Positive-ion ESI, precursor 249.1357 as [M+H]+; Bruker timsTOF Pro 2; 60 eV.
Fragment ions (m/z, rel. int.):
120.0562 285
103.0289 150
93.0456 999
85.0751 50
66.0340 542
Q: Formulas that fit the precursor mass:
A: C12H16N4O2 (+4.4 ppm), C7H17ClN8 (+7.9 ppm), C9H20N4O2S (-9.2 ppm), C7H16F4N4O (+9.7 ppm), C11H20O6 (+9.8 ppm); 9 CHNOPSFCl formulas within 10 ppm
Q: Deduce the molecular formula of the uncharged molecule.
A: C12H16N4O2
Q: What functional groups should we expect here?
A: amide; lactam; pyridine; piperazine
Q: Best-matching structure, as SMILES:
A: c1ccc(N)nc1C(=O)N1CCNC(=O)C1CC
